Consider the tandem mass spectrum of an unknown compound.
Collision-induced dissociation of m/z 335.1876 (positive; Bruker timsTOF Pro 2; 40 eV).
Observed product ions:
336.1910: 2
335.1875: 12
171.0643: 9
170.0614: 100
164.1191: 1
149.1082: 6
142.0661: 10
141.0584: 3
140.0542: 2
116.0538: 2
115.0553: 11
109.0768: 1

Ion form [M+H]+; neutral M computed as 335.1876 - 1.0073 = 334.1803.
Accurate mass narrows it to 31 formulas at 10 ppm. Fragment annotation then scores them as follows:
C17H23FN4O2 -0.5 ppm, 89%
C20H22N4O +2.9 ppm, 89%
C17H26N4OS -7.2 ppm, 92%
Rather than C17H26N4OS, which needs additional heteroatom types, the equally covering C20H22N4O is selected (+2.9 ppm, RDBE 12).
Peak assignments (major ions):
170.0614 C11H8NO+, loss of C9H15N3
149.1082 C9H13N2+, loss of C11H10N2O
142.0661 C10H8N+, loss of C10H15N3O
141.0584 C10H7N+, loss of C10H16N3O
115.0553 C9H7+, loss of C11H16N4O
Give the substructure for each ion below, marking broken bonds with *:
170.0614 *C(=O)c1ccc(C2(C#N)CC2)cc1
149.1082 *CCCC(C*)c1nccn1C
142.0661 *c1ccc(C2(C#N)CC2)cc1
141.0584 *c1ccc(C2(C#N)CC2)cc1
The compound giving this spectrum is 1-{4-[3-(1-methyl-1H-imidazol-2-yl)piperidine-1-carbonyl]phenyl}cyclopropane-1-carbonitrile, C20H22N4O, SMILES C(#N)C1(c2ccc(C(=O)N3CCCC(c4nccn4C)C3)cc2)CC1.
